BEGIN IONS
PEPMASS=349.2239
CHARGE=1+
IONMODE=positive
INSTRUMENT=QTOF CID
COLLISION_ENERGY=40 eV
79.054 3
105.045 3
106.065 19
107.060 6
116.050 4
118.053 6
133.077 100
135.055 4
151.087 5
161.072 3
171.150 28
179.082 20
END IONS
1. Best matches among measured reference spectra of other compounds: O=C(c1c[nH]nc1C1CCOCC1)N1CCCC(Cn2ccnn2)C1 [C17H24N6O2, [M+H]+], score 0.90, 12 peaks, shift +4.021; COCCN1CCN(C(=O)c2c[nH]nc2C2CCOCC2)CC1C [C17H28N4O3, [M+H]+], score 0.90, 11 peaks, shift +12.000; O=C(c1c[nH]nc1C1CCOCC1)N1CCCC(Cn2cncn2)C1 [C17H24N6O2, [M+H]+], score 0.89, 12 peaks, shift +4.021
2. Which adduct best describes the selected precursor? [M+H]+
3. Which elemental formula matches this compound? C18H28N4O3
4. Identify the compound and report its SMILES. O=C(c1c[nH]nc1C1CCOCC1)N1CCN(CC2CCOC2)CC1
